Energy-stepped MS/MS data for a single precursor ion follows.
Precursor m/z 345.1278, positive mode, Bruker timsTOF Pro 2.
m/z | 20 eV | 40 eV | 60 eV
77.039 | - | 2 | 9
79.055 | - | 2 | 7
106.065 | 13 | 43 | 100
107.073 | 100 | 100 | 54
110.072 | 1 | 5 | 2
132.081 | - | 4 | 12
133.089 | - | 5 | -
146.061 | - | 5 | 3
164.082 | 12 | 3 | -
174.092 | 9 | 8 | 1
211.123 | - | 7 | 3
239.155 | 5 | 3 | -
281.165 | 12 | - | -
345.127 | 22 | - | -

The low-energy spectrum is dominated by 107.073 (C7H9N+), the high-energy spectrum by 106.065 (C7H8N+).
{"adduct": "[M+H]+", "fragments": "132.081 C9H10N+; 107.073 C7H9N+; 106.065 C7H8N+", "formula": "C18H20N2O3S", "smiles": "c1c(S(=O)(=O)Nc2ccc(C)cc2)ccc2c1N(C(C)=O)CCC2", "name": "1-acetyl-N-(4-methylphenyl)-1,2,3,4-tetrahydroquinoline-7-sulfonamide"}
